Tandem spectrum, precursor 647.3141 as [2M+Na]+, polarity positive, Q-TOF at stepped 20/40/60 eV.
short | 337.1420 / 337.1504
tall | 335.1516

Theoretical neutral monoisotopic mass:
312.1620
MolecularFormula:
C14H24N4O2S
